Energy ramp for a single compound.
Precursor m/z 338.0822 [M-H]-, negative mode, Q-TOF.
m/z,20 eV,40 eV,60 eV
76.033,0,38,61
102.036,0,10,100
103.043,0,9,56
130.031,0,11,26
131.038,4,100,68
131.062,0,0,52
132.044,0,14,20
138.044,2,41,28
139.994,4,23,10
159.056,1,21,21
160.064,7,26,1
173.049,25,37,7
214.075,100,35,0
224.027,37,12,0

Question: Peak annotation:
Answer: 138.044 C6H6N2O2-; 103.043 C7H5N-; 102.036 C7H4N-; 76.033 C6H4-
Question: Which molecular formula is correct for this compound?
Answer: C14H17N3O5S
Question: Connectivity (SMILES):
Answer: CON(C)S(=O)(=O)c1cccc(C(=O)Nc2c(C)noc2C)c1
